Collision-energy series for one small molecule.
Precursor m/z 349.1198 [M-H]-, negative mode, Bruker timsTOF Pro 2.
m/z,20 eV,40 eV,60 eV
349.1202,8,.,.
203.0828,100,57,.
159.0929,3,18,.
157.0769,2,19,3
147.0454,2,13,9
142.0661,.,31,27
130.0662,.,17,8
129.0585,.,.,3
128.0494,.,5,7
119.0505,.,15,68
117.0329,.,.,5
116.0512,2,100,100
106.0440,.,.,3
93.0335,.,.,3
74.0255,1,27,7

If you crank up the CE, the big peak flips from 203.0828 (C11H11N2O2-) to 116.0512 (C8H6N-).
Determine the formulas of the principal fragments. 203.0828 C11H11N2O2-; 159.0929 C10H11N2-; 157.0769 C10H9N2-; 147.0454 C9H7O2-; 142.0661 C10H8N-; 130.0662 C9H8N-; 119.0505 C8H7O-; 116.0512 C8H6N-. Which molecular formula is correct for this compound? C20H18N2O4. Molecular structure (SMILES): c1cccc2c1C(C(=O)NC(Cc1c[nH]c3ccccc13)C(=O)O)CO2.
